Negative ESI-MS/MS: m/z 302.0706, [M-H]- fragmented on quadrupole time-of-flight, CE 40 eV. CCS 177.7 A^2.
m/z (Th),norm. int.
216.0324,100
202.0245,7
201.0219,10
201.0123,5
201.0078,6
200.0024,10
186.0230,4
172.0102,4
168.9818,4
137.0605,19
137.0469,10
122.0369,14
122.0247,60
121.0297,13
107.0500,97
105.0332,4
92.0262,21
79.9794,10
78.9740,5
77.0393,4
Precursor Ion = C12H16NO6S-
Formula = C12H17NO6S
Groups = carboxylic acid, methoxy, sulfonamide, benzene ring
Smiles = CCC(NS(=O)(=O)c1ccc(OC)cc1OC)C(=O)O
Name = (2R)-2-(2,4-dimethoxybenzenesulfonamido)butanoic acid
